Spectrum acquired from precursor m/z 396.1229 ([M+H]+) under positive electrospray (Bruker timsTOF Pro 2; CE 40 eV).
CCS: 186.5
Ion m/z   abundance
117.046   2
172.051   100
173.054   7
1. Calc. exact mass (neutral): 395.1149
2. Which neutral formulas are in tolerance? C23H19F2NOS (+0.2 ppm), C16H27FNO3PS2 (+0.6 ppm), C20H18ClN5O2 (+1.8 ppm); 149 CHNOPSFCl formulas within 10 ppm
3. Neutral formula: C20H18ClN5O2
4. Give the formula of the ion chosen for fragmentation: C20H19ClN5O2+
5. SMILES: CN(C(=O)c1cccnc1-n1cccn1)C1CCN(c2ccccc2Cl)C1=O
6. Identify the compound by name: N-[1-(2-chlorophenyl)-2-oxopyrrolidin-3-yl]-N-methyl-2-(1H-pyrazol-1-yl)pyridine-3-carboxamide
